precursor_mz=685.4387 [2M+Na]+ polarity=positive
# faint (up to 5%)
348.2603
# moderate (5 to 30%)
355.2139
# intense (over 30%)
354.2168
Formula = C19H29N3O2
Rdbe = 7
Instrument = Bruker timsTOF Pro 2
Collision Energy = 20 eV
Ccs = 269.1
